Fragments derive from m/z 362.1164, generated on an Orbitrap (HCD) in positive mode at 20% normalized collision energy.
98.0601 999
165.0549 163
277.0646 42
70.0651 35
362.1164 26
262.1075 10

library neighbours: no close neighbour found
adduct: [M+H]+
neutral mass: 361.1096
formula: C17H19N3O4S
precursor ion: C17H20N3O4S+
smiles: COc1ccc(C(=O)N(CN2CCCC2=O)c2nccs2)cc1OC
